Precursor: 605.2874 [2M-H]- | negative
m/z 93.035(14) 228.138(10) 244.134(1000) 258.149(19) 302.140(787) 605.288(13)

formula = C17H21NO4
rdbe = 8
smiles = O=C(O)COc1ccc(C(=O)NC2CCC=CCCC2)cc1
instrument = Bruker timsTOF Pro 2
collision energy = stepped 20/40/60 eV
ccs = 237.9
